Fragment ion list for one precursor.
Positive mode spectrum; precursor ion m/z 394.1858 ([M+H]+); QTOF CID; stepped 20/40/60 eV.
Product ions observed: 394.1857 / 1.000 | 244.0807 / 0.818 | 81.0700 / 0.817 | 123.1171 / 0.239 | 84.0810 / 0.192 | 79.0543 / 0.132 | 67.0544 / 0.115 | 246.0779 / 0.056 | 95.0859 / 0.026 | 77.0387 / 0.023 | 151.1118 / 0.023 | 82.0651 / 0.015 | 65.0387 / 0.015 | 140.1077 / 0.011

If [M+H]+ is correct, the neutral compound is 394.1858 - 1.0073 = 393.1785 Da.
Of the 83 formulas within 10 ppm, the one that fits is C21H28FNO3S (+2.9 ppm, RDBE 8).
Explained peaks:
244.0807 C11H15FNO2S+, loss of C10H14O
123.1171 C9H15+, loss of C12H14FNO3S
84.0810 C5H10N+, loss of C16H19FO3S; tetrahydropyridinium (piperidine type)
81.0700 C6H9+, loss of C15H20FNO3S
79.0543 C6H7+, loss of C15H22FNO3S
67.0544 C5H7+, loss of C16H22FNO3S
The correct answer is 4-(4-fluorobenzenesulfonyl)-1-{spiro[3.5]nonane-7-carbonyl}piperidine, C21H28FNO3S, SMILES Fc1ccc(S(=O)(=O)C2CCN(C(=O)C3CCC4(CCC4)CC3)CC2)cc1.
